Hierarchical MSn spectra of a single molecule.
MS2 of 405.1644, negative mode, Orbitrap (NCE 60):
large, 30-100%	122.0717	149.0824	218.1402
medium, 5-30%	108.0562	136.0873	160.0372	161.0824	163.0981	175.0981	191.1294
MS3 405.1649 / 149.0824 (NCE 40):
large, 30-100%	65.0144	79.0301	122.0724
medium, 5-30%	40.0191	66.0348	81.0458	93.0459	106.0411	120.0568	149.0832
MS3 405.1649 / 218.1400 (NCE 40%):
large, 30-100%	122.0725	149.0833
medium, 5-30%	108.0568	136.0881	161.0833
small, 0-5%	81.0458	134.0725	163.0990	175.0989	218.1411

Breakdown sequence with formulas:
C19H20F3N6O-, minus C12H11F3N2O gives C7H9N4-
C19H20F3N6O-, minus C8H4F3NO gives C11H16N5-
Precursor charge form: [M-H]-
Elemental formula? C19H21F3N6O
Deduced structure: CC1CN=C2C=C(N3CCN(C(=O)Nc4ccc(C(F)(F)F)cc4)CC3)N=CN21
Record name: 4-{3-METHYL-2H,3H-IMIDAZO[1,2-C]PYRIMIDIN-7-YL}-N-[4-(TRIFLUOROMETHYL)PHENYL]PIPERAZINE-1-CARBOXAMIDE
